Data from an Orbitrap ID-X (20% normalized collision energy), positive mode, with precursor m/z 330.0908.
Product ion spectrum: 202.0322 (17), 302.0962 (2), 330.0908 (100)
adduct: [M+H]+
formula: C16H15N3O3S
smiles: Cc1nc(-c2cccs2)ccc1C(=O)NC1CCC(=O)NC1=O
